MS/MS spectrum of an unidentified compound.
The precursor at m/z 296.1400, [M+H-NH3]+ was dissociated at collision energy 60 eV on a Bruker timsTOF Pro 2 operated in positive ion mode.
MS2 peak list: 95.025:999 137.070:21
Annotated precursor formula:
C17H18N3O2+
Empirical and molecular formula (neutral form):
C17H20N4O2
Any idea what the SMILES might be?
CC(C)n1cc(C(=O)N2Cc3ccccc3CC2C(N)=O)cn1
